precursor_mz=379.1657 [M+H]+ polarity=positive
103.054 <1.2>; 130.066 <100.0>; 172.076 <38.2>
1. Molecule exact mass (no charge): 378.1580
2. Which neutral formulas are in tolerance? C22H22N2O4 (+1.2 ppm), C14H26N4O6S (+3.0 ppm), C10H28ClFN8S2 (+8.8 ppm), C27H22O2 (-9.4 ppm); 103 CHNOPSFCl formulas within 10 ppm
3. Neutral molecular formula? C22H22N2O4
4. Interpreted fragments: 172.076 C11H10NO+, 130.066 C9H8N+
5. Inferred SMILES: CC(=O)N1C=Cc2ccccc2C1CC(=O)NC(Cc1ccccc1)C(=O)O
6. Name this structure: 2-[2-(2-acetyl-1,2-dihydroisoquinolin-1-yl)acetamido]-3-phenylpropanoic acid
7. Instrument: Bruker timsTOF Pro 2
8. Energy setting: stepped 20/40/60 eV
9. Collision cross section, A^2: 188.2
